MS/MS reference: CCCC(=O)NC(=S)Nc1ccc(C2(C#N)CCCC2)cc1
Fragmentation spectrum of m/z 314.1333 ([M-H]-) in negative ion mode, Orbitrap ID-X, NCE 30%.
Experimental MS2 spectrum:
**s (30-100%)** 86.060 [C4H8NO-]
**m (5-30%)** 57.975 [CNS-],183.092 [C12H11N2-],210.103,255.149
**w (0-5%)** 41.998 [CNO-],228.138
